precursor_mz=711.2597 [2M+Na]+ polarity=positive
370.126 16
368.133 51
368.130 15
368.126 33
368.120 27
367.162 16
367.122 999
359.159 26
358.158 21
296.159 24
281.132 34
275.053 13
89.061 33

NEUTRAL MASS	344.1348
FORMULA	C16H19F3N2O3
RDBE	7
GROUPS	amide; benzene ring; trifluoromethyl
SMILES	NC(=O)CN(C(=O)Cc1ccc(OC(F)(F)F)cc1)C1CCCC1
INSTRUMENT	Bruker timsTOF Pro 2
COLLISION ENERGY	60 eV
CCS	253.4
